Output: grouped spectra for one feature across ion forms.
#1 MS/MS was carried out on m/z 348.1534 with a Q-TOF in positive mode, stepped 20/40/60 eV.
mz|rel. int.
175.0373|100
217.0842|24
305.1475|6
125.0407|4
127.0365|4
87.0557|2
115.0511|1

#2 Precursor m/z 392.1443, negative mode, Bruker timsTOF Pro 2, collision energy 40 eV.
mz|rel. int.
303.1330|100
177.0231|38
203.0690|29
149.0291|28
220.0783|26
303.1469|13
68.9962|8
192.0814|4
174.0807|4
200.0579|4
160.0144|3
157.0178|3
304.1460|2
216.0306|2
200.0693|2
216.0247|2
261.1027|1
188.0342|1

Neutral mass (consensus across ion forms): 347.1461 from 348.1534 as [M+H]+; 347.1461 from 392.1443 as [M+HCOO]-
Best-fit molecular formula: C15H20F3N3O3. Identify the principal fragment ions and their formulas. from the [M+H]+ precursor, 305.1475 C14H20F3N2O2+; 217.0842 C11H12F3O+; 175.0373 C8H6F3O+. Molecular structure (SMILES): CC(C)Oc1ccc(CNC(=O)C(C)NC(N)=O)c(C(F)(F)F)c1.
